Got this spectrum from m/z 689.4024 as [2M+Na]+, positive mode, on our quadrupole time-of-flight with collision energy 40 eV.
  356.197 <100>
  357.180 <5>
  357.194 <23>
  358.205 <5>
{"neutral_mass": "333.2052", "formula": "C18H27N3O3", "rdbe": "7"}
